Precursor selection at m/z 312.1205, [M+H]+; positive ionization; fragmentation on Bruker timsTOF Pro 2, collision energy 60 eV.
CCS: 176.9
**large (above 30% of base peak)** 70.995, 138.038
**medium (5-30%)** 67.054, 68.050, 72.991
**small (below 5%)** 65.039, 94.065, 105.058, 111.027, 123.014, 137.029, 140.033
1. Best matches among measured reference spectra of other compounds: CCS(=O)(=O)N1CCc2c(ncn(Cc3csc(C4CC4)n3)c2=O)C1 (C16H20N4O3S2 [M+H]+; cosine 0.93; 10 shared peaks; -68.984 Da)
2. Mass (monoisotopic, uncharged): 311.1126
3. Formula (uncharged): C14H21N3OS2
4. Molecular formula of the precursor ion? C14H22N3OS2+
5. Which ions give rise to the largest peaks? 138.038 C7H8NS+; 123.014 C6H5NS+; 70.995 C3H3S+; 68.050 C4H6N+; 67.054 C5H7+
6. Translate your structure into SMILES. CSC1CCC(NC(=O)NCc2csc(C3CC3)n2)C1
